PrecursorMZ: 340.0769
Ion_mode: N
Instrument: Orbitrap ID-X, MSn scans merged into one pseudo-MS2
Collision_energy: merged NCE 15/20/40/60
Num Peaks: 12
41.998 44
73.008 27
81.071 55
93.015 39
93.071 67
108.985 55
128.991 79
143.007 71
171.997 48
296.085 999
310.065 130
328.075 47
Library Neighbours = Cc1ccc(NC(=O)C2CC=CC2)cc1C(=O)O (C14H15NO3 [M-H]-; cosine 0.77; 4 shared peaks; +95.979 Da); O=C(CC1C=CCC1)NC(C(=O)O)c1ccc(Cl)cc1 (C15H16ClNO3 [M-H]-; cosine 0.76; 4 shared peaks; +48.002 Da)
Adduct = [M-H]-
Candidate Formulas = C10H20F4NO3PS (+1.2 ppm), C11H14F3N3O6 (+2.1 ppm), C16H17ClFNO4 (+3.4 ppm); 42 CHNOPSFCl formulas within 5 ppm
Formula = C16H17ClFNO4
Diagnostic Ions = 41.998 = cyanate
Smiles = O=C(O)C(NC(=O)C1CC12CCOCC2)c1ccc(Cl)c(F)c1
